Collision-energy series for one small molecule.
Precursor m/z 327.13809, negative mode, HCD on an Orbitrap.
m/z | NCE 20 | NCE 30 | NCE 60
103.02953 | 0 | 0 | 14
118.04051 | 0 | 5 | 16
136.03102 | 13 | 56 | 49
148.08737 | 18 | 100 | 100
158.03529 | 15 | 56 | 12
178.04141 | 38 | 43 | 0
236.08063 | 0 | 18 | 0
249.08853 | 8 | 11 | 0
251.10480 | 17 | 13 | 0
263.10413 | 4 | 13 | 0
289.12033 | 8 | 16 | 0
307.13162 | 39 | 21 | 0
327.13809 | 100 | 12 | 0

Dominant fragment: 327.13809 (C16H16FN6O-) at low energy, 148.08737 (C8H10N3-) at high energy.
ADDUCT: [M-H]-
FRAGMENTS: 307.13162 C16H15N6O-, 289.12033 C16H13N6-, 263.10413 C14H11N6-, 251.10480 C13H11N6-, 249.08853 C13H9N6-, 158.03529 C8H4N3O-, 148.08737 C8H10N3-, 136.03102 C6H3FN3-
FORMULA: C16H17FN6O
SMILES: N#Cc1cnc(NCC2CCC(c3nc(C4CC4)n[nH]3)O2)c(F)c1
